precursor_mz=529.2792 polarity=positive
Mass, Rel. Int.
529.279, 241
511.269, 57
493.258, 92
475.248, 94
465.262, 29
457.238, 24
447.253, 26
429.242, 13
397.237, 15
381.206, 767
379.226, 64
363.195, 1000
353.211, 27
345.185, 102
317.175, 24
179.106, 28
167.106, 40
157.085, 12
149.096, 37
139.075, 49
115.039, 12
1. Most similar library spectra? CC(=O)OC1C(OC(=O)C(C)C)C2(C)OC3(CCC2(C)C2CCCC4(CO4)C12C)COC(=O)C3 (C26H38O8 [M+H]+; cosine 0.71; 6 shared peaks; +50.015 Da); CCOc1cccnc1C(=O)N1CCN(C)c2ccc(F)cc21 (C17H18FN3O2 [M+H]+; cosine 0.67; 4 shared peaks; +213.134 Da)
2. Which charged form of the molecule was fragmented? [M+H]+
3. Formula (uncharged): C30H40O8
4. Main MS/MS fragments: 511.269 C30H39O7+, 493.258 C30H37O6+, 475.248 C30H35O5+, 381.206 C24H29O4+, 379.226 C25H31O3+, 363.195 C24H27O3+, 345.185 C24H25O2+, 139.075 C8H11O2+
5. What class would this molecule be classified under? Steroids and steroid derivatives
6. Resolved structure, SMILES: C1(=O)CC2C(C)(C)C(=O)CCC2(C)C2=C1C1(C)C(=O)CC(C(C)CC(=O)CC(C)C(=O)O)C1(C)C(O)C2=O
7. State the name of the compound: Deacetyl ganoderic acid F
8. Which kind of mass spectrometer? Orbitrap ID-X
9. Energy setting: NCE 20%
